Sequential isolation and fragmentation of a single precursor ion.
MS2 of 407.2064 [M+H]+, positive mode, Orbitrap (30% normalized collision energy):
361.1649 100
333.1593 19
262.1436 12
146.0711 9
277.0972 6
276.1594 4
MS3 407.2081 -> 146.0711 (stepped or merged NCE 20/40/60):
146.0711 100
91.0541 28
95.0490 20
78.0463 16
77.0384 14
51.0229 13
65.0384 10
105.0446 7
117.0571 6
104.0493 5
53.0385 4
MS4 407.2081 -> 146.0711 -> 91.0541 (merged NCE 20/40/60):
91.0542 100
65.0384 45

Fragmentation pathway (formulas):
C23H27N4O3+ -(C15H19NO3)-> C8H8N3+ -(CHN3)-> C7H7+
Formula	C23H26N4O3
Smiles	CCOC(=O)C1=C(C)NC2=C(C(=O)CC(C)(C)C2)C1c1cn(-c2ccccc2)nn1
